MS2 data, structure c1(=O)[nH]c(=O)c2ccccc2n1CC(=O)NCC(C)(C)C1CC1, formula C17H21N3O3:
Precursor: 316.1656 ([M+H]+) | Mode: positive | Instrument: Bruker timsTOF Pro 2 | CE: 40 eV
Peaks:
strong (>30%): 132.045
medium (5-30%): 175.051 203.046
